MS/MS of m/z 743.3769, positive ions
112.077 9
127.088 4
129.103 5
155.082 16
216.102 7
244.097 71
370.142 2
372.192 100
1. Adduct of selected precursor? [2M+H]+
2. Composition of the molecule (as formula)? C20H25N3O4
3. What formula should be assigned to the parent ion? C40H51N6O8+
4. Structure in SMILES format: C(C)Oc1cc2c(c3[nH]c(C(=O)N4CCC(C(N)=O)CC4)cc13)OC(C)C2
5. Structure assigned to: 1-{5-ethoxy-2-methyl-2H,3H,8H-furo[3,2-g]indole-7-carbonyl}piperidine-4-carboxamide
6. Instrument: Bruker timsTOF Pro 2
7. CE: 20/40/60 eV combined
8. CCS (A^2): 267.0
